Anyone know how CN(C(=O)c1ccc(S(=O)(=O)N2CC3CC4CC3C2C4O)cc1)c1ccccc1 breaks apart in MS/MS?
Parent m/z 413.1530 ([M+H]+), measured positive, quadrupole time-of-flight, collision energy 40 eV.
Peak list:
**Tall (>30%)** 153.071, 210.092 [C14H12NO+], 341.096 [C18H17N2O3S+]
**Medium (5-30%)** 120.081 [C8H10N+], 152.063, 179.050 [C13H7O+], 182.097 [C13H12N+], 209.084, 395.143 [C22H23N2O3S+]
**Short (<5%)** 91.055 [C7H7+], 93.071 [C7H9+], 242.119, 274.054 [C14H12NO3S+], 276.069 [C14H14NO3S+], 343.094, 353.094 [C19H17N2O3S+]
